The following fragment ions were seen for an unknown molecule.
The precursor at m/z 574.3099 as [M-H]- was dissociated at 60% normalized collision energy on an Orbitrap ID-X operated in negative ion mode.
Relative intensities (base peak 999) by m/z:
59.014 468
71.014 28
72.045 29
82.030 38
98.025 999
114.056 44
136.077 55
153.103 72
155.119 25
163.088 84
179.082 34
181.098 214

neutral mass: 575.3166
formula: C25H45N5O10
class: Lipids and lipid-like molecules > Fatty Acyls > Fatty amides
groups: carboxylic acid, amide
smiles: CC(=O)N(O)CCCCCNC(=O)CCC(=O)N(O)CCCCCNC(=O)CCC(=O)N(O)CCCCC(=O)O
name: MFO-1
